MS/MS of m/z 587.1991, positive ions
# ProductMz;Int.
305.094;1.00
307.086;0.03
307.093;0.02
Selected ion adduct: [2M+Na]+. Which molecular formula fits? C13H18N2O3S. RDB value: 6. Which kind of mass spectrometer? Bruker timsTOF Pro 2. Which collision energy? 20/40/60 eV combined. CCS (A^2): 244.4.
